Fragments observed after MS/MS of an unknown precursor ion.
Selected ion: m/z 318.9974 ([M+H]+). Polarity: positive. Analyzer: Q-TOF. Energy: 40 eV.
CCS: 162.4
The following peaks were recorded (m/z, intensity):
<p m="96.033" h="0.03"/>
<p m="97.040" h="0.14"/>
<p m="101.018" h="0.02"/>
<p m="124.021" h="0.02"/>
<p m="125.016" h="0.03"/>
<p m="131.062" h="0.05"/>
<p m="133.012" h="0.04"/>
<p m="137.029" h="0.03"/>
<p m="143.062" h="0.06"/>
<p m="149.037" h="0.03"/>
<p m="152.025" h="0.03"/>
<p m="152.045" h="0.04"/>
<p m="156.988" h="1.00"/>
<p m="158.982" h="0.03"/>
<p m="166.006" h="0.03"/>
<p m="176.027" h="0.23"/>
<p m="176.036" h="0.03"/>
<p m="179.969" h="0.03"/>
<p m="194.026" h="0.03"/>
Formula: C11H11ClN2O3S2
Identify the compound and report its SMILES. S(C)(=O)(=O)Cc1noc(CSc2cccc(Cl)c2)n1
